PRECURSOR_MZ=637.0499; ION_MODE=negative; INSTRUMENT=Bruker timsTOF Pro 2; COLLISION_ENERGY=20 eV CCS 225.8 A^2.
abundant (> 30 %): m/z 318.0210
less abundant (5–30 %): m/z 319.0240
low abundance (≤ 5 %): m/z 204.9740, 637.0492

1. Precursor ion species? [2M-H]-
2. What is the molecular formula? C12H14ClNO5S
3. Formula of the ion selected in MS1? C24H27Cl2N2O10S2-
